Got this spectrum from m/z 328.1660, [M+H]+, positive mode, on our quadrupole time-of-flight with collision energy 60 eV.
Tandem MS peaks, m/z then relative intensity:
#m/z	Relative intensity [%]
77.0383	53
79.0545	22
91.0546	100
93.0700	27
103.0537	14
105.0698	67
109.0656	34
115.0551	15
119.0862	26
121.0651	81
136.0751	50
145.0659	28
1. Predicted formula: C18H21N3O3
2. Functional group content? amide; benzene ring
3. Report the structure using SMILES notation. Cc1ccc(CNC(=O)c2ccc(=O)n(C)n2)c(OCC2CC2)c1
4. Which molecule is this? N-{[2-(cyclopropylmethoxy)-4-methylphenyl]methyl}-1-methyl-6-oxo-1,6-dihydropyridazine-3-carboxamide
